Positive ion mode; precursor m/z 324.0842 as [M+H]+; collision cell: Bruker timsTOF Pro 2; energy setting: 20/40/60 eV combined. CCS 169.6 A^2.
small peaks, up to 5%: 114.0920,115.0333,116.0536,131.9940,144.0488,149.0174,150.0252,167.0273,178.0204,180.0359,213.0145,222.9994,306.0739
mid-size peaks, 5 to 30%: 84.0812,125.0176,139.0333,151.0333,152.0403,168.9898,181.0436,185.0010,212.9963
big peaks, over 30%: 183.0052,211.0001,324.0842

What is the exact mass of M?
323.0762
Best-fit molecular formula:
C14H17N3O2S2
Fragment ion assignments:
211.0001 C8H7N2OS2+, 183.0052 C7H7N2S2+, 181.0436 C8H9N2OS+, 168.9898 C6H5N2S2+, 151.0333 C7H7N2S+, 139.0333 C6H7N2S+, 125.0176 C5H5N2S+, 84.0812 C5H10N+
Structure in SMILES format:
Cc1csc2nc(CSC3CCCCNC3=O)cc(=O)n12
